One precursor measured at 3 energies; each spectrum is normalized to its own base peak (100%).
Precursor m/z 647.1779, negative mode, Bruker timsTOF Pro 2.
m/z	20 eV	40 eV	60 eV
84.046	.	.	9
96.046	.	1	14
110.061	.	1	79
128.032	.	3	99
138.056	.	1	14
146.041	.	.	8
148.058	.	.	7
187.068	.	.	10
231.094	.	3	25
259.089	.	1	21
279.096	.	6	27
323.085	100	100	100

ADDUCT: [2M-H]-
FORMULA: C15H14F2N2O4
SMILES: O=C(O)C1CC1C(=O)NC1CCN(c2c(F)cccc2F)C1=O
